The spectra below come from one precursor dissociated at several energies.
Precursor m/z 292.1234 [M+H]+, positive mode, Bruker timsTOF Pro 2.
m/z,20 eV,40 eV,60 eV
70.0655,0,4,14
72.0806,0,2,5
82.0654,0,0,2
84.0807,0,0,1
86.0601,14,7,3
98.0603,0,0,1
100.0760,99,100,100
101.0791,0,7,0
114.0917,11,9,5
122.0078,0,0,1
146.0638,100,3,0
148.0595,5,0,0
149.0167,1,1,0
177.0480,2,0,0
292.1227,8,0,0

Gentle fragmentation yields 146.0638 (C6H12NOS+) as the main ion, while stronger fragmentation makes 100.0760 (C5H10NO+) the main ion.
Assign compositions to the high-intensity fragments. 146.0638 C6H12NOS+, 114.0917 C6H12NO+, 100.0760 C5H10NO+, 86.0601 C4H8NO+, 70.0655 C4H8N+. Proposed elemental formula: C13H17N5OS. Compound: 4-{2-[(1-phenyl-1H-1,2,3,4-tetrazol-5-yl)sulfanyl]ethyl}morpholine. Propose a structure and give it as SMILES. c1ccc(-n2nnnc2SCCN2CCOCC2)cc1.
